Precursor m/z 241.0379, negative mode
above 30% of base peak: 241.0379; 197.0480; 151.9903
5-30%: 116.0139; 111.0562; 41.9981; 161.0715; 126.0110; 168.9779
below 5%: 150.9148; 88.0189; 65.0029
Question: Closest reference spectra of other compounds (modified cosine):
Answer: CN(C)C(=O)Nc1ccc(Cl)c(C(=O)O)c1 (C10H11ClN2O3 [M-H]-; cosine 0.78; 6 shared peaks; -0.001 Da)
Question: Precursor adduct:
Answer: [M-H]-
Question: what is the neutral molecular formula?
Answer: C10H11ClN2O3
Question: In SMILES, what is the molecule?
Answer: CN(C)C(=O)Nc1ccc(C(=O)O)c(Cl)c1
Question: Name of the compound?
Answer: 2-chloro-4-[(dimethylcarbamoyl)amino]benzoic acid
Question: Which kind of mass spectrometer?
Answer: Orbitrap ID-X
Question: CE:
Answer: NCE 20/30/60 merged
